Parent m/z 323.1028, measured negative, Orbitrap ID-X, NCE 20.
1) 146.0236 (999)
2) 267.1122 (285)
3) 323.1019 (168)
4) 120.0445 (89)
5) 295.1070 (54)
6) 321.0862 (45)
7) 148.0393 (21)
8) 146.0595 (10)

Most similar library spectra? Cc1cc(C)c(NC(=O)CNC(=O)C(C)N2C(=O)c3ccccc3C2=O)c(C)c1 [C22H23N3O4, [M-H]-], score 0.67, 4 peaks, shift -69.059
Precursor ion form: [M-H]-
Suggest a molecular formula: C18H16N2O4
Top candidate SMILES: O=C1c2ccccc2C(O)N1CCN1C(=O)c2ccccc2C1O
